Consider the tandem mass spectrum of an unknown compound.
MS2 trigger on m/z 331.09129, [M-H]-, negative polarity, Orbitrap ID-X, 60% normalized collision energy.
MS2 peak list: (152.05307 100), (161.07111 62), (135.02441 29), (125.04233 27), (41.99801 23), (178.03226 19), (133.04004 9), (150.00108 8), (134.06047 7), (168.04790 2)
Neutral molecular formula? C17H17FN2O2S. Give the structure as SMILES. NC(=O)c1c(NC(=O)Cc2ccc(F)cc2)sc2c1CCCC2.
